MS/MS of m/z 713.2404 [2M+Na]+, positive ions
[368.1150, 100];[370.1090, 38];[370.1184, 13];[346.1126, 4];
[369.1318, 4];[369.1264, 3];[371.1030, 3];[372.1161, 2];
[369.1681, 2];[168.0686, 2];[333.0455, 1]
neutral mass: 345.1244
formula: C18H20ClN3O2
smiles: CC(C)(C)C(=O)Nc1ccc(C(=O)NCc2ccc(Cl)cc2)cn1
instrument: Bruker timsTOF Pro 2
collision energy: 40 eV
ccs: 264.4
